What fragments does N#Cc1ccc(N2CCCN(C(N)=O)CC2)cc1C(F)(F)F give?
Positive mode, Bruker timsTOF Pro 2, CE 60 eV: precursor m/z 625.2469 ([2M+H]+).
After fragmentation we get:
**Big peaks (>30%)** 268.069 [C12H9F3N3O+] 270.121 [C13H15F3N3+]
**Mid-size peaks (5-30%)** 242.089 [C11H11F3N3+]
CCS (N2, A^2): 217.2
